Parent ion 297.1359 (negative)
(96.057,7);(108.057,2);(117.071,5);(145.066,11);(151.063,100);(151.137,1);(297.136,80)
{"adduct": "[M-H]-", "formula": "C16H18N4O2", "smiles": "Cc1nc(CCNC(=O)c2oc3c(C)cccc3c2C)n[nH]1", "instrument": "Bruker timsTOF Pro 2", "collision_energy": "stepped 20/40/60 eV", "ccs": "176.4"}
